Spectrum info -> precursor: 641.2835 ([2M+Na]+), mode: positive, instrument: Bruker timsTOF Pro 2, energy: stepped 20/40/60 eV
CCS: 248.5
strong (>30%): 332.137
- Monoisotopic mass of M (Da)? 309.1477
- Give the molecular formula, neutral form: C18H19N3O2
- Write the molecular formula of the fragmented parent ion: C36H38N6NaO4+
- Annotate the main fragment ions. 332.137 C18H19N3NaO2+
